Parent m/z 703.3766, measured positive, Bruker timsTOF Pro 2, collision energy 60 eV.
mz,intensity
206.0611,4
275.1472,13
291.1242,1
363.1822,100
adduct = [2M+Na]+
formula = C16H28N4O2S
name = (2S)-1-({4-[(oxolan-2-yl)methyl]-5-(piperidin-1-yl)-4H-1,2,4-triazol-3-yl}sulfanyl)butan-2-ol
smiles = C1CCOC1Cn1c(SCC(O)CC)nnc1N1CCCCC1
